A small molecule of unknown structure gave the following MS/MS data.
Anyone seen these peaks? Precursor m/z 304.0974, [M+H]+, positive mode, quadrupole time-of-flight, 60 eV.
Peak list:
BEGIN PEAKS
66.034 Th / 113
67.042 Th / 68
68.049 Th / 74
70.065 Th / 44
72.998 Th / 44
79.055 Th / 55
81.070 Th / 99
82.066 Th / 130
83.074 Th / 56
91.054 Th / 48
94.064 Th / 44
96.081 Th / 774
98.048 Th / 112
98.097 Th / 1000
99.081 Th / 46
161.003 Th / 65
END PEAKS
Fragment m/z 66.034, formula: C4H4N+. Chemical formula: C11H17N3O5S. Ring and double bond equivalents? 5. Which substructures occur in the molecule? carboxylic acid; aniline nitrogen; sulfonamide; pyrrolidine. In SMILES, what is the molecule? C1CCC(CC)(C(=O)O)N1S(=O)(=O)c1c(N)noc1C.
